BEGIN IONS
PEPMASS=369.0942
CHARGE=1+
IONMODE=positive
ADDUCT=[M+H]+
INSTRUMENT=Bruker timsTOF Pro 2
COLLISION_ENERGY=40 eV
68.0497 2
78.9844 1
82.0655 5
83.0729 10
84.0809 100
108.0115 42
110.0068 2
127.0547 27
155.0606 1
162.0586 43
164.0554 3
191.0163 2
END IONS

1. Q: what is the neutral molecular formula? C16H20N2O4S2
2. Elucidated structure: c1(S(=O)(=O)NC2CCN(S(C)(=O)=O)CC2)ccc2ccccc2c1
